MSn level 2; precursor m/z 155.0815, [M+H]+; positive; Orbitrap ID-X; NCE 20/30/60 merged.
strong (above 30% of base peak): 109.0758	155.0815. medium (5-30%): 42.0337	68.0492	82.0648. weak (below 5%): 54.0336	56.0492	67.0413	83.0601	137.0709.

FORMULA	C7H10N2O2
SMILES	CC(C(=O)O)c1cnn(C)c1
